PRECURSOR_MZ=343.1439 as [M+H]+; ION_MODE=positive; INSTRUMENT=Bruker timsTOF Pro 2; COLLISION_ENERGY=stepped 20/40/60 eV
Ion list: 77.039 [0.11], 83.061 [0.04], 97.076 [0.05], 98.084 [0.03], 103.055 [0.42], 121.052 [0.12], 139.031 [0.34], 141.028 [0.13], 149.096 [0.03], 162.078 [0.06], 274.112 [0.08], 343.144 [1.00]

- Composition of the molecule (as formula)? C17H19ClN6
- Which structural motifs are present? tertiary amine, aniline nitrogen, benzene ring, piperazine, aryl chloride
- In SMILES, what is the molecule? Clc1ccccc1CCN1CCN(c2ccc3nncn3n2)CC1
